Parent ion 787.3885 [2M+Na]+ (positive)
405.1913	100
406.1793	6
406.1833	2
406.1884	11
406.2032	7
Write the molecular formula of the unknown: C21H26N4O3. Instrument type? Bruker timsTOF Pro 2. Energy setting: 60 eV. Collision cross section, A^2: 267.8.
